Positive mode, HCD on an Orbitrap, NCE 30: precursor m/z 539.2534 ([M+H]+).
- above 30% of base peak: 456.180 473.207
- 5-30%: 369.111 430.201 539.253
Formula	C28H35ClN6O3
Smiles	COc1c(Nc2ncc(Cl)c(NC3C4C=CC(C4)C3C(N)=O)n2)ccc2c1CCC(N1CCOCC1)CC2
